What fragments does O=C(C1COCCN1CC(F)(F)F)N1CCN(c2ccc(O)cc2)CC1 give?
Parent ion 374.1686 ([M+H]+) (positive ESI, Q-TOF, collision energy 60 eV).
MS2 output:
83.0114	4,
85.0532	4,
92.0312	22,
110.0220	19,
112.0376	60,
124.0372	4,
136.0766	6,
138.0533	38,
140.0689	63,
150.0534	12,
168.0638	100
CCS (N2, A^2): 185.1
